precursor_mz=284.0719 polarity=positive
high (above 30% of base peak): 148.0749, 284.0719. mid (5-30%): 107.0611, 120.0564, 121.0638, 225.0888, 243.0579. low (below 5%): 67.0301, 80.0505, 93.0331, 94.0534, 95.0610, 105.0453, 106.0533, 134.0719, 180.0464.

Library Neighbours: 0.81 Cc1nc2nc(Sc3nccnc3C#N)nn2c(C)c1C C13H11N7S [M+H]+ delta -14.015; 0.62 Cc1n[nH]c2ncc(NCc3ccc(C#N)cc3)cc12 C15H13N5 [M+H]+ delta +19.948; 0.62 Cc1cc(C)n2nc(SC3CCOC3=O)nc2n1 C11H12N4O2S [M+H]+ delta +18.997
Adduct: [M+H]+
Candidate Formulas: C12H9N7S (+2.2 ppm), C11H13F4NOS (-2.7 ppm), C8H14FN3O5S (+2.8 ppm), C11H11ClFN5O (+3.6 ppm); 36 CHNOPSFCl formulas within 10 ppm
Formula: C12H9N7S
Fragments: 148.0749 C7H8N4+
Smiles: Cc1cc(C)n2nc(Sc3nccnc3C#N)nc2n1
Instrument: Bruker timsTOF Pro 2
Collision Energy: 20/40/60 eV combined
Ccs: 162.1
